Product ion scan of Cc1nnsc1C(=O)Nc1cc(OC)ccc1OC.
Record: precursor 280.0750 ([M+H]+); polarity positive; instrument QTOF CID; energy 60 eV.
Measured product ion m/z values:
>30%: [101.0172 150.0189]
5-30%: [68.0135 79.0186 80.0496 94.0290 95.0496 107.0130 108.0449 109.0524 122.0239 123.0443 165.0426]
<5%: [77.0388 93.0582 134.0231]
CCS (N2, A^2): 160.3
